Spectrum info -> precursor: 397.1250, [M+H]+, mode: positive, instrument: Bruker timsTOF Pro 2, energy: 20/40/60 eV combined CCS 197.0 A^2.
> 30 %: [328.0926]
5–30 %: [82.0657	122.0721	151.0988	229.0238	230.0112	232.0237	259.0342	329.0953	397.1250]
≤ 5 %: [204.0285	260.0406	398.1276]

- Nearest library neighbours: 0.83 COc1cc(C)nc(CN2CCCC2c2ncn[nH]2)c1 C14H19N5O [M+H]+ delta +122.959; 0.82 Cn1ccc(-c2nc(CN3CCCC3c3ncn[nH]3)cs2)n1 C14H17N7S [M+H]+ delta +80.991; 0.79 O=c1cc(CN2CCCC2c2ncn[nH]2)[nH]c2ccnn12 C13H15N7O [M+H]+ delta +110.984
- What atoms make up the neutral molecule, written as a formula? C19H17FN6OS
- Substructures: tertiary amine, benzene ring, pyrrolidine, thiophene, pyrimidine, aryl fluoride
- Enter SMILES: O=c1[nH]c(CN2CCCC2c2ncn[nH]2)nc2cc(-c3ccc(F)cc3)sc12
